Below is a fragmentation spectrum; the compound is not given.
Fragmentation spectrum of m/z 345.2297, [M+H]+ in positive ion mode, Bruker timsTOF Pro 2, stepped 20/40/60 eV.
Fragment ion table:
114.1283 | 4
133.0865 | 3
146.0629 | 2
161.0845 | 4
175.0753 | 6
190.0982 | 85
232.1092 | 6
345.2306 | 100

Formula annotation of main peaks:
232.1092 C12H14N3O2+, 190.0982 C10H12N3O+, 114.1283 C7H16N+
Fragment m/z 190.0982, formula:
C10H12N3O+
How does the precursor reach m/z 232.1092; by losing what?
C7H15N
Give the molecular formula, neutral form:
C19H28N4O2
Propose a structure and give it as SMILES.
Cc1nc2c(c(C)c1CCC(=O)N1CCCCC(C)C1)c(=O)[nH]n2C
